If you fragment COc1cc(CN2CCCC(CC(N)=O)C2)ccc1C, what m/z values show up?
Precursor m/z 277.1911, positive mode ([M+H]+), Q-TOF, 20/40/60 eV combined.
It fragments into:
strong (>30%): 135.0810
medium (5-30%): 77.0392 79.0547 91.0547 103.0547 105.0703 120.0574 277.1913
weak (<5%): 92.0621 143.1183
CCS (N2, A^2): 170.8
